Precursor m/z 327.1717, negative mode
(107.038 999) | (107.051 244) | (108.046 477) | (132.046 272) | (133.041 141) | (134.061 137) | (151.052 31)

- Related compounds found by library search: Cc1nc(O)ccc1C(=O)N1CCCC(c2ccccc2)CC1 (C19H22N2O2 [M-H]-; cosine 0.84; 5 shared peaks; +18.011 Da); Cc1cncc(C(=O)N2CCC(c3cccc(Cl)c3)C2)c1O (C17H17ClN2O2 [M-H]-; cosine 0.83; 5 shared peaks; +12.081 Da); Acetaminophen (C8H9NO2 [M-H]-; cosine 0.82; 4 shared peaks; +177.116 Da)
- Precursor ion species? [M-H]-
- Possible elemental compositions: C19H24N2O3 (+0.9 ppm), C14H24F4N2O2 (+4.8 ppm), C19H27ClF2 (+6.2 ppm); 37 CHNOPSFCl formulas within 10 ppm
- Neutral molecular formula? C19H24N2O3
- Which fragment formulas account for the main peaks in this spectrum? 151.052 C7H7N2O2-; 134.061 C8H8NO-; 133.041 C7H5N2O-; 132.046 C8H6NO-; 108.046 C6H6NO-; 107.051 C7H7O-; 107.038 C6H5NO-
- What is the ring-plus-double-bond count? 9
- Inferred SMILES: CCC(C)Oc1cc(C)ccc1CNC(=O)c1c[nH]c(C)cc1=O
- MS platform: Bruker timsTOF Pro 2
- CE: 60 eV
- Collision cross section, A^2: 186.5
